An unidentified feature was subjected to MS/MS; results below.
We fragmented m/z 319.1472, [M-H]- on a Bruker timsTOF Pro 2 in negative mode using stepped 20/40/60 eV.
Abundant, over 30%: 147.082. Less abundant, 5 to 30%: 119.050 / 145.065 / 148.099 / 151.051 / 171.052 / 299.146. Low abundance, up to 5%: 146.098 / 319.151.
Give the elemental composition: C17H21FN2O3
Canonical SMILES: C1(F)CC(C(N)=O)N(C(=O)COc2ccc3c(c2)CCCC3)C1
